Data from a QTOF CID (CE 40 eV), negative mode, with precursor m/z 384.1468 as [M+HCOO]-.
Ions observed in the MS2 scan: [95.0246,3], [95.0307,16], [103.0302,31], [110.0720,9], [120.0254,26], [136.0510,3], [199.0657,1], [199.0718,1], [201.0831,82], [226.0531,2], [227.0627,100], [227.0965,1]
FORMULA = C18H18FN5O
GROUPS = urea, benzene ring, pyridine, pyrazole, aryl fluoride
SMILES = c1cccc(C(NC(=O)Nc2cn(C)nc2C)c2cccc(F)c2)n1
